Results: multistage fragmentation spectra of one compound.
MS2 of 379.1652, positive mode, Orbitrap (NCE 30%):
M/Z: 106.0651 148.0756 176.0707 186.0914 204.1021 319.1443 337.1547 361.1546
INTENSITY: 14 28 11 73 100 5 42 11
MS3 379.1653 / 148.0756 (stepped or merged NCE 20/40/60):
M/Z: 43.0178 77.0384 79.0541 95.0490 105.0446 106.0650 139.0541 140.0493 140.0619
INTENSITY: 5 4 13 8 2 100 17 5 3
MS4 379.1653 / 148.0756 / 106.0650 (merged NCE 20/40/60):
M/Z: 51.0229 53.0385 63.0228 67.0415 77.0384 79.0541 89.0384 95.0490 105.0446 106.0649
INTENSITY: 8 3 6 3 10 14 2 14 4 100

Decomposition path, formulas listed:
C22H23N2O4+, minus C13H13NO3 gives C9H10NO+, minus C2H2O gives C7H8N+
1. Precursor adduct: [M+H]+
2. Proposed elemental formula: C22H22N2O4
3. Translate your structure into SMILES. CC(=O)Nc1ccc(CC(=O)N2CCCC3(C2)OC(=O)c2ccccc23)cc1
